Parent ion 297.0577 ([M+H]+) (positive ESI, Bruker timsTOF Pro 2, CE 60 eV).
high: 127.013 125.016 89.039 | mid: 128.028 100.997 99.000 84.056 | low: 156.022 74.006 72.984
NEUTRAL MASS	296.0499
PRECURSOR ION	C12H14ClN4OS+
FRAGMENTS	128.028 C4H6N3S+, 125.016 C7H6Cl+, 89.039 C7H5+, 84.056 C3H6N3+
DIAGNOSTIC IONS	125.016 = chlorobenzyl
FORMULA	C12H13ClN4OS
RDBE	8
GROUPS	amide; thioether; benzene ring; aryl chloride
SMILES	Cn1cnnc1SCC(=O)NCc1ccc(Cl)cc1
